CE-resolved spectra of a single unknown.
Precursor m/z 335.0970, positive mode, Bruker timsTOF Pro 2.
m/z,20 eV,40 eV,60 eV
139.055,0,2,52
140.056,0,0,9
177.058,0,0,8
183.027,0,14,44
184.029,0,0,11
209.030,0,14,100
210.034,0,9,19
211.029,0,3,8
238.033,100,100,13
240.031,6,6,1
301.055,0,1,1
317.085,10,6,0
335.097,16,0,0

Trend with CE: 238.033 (C14H8NOS+) dominant early, 209.030 (C13H7NS+) dominant late.
1. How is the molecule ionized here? [M+H]+
2. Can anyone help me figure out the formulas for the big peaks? 317.085 C18H13N4S+; 238.033 C14H8NOS+; 209.030 C13H7NS+; 183.027 C12H7S+
3. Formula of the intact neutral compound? C18H14N4OS
4. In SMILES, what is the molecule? Cn1ccc(NC(=O)c2ccccc2Sc2ccccc2C#N)n1
